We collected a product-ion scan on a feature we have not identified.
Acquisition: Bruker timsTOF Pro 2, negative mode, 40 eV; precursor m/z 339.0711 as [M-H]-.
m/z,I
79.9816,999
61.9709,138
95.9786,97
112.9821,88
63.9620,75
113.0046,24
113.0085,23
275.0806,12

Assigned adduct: [M-H]-. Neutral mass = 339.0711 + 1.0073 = 340.0784 Da.
Tolerance 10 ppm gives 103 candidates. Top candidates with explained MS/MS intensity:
C9H17FN6O3S2 -1.1 ppm, 99%
C12H22ClN2O3PS +1.9 ppm, 99%
C12H16N6O2S2 +2.2 ppm, 99%
Fragment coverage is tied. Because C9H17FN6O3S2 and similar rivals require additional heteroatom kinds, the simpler C12H16N6O2S2 is chosen (+2.2 ppm; RDBE 8).
Interpreting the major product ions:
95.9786 C3N2S-, loss of C9H15N4O2S
79.9816 H2NO2S-, loss of C12H13N5S
63.9620 O2S-, loss of C12H15N6S
61.9709 NOS-, loss of C12H15N5OS
Answer: C12H16N6O2S2, NS(=O)(=O)c1cnc(NC2CCN(c3ncccn3)CC2)s1
